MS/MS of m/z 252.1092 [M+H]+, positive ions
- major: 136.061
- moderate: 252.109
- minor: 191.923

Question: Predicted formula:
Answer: C10H13N5O3
Question: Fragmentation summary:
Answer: 136.061 C5H6N5+
Question: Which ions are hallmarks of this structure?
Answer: 136.061 = protonated adenine
Question: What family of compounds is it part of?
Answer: Nucleosides, nucleotides, and analogues > 5-deoxyribonucleosides
Question: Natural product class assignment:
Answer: Carbohydrates; Nucleosides
Question: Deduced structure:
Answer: CC1OC(n2cnc3c(N)ncnc32)C(O)C1O
Question: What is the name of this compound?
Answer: 5'-deoxyadenosine
Question: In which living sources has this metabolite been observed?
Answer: Escherichia coli
Question: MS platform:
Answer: Orbitrap ID-X
Question: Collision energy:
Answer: NCE 15
